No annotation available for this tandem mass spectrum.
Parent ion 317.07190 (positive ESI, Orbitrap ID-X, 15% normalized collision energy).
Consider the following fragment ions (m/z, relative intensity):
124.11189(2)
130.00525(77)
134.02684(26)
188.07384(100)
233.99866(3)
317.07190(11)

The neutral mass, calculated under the [M+H]+ assumption, is 317.07190 - 1.0073 = 316.0646 Da.
40 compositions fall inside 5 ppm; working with C13H17ClN2O3S (-0.7 ppm; RDBE 6).
Product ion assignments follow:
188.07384 C8H14NO2S+, loss of C5H4ClNO
134.02684 C4H8NO2S+, loss of C9H10ClNO
130.00525 C5H5ClNO+, loss of C8H13NO2S
Spectrum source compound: O=S(=O)(C1CC1)N1CCC(Oc2ccncc2Cl)CC1, C13H17ClN2O3S.
